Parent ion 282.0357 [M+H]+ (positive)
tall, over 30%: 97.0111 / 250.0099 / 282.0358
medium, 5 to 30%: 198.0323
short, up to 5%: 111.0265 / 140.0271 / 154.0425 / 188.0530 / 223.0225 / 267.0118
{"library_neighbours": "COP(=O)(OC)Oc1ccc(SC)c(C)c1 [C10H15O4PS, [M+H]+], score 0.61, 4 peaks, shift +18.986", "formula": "C13H12ClNO2S", "smiles": "COC(=O)c1ccc(NCc2ccsc2)cc1Cl", "name": "methyl 2-chloro-4-{[(thiophen-3-yl)methyl]amino}benzoate", "instrument": "Bruker timsTOF Pro 2", "collision_energy": "20 eV", "ccs": "161.0"}
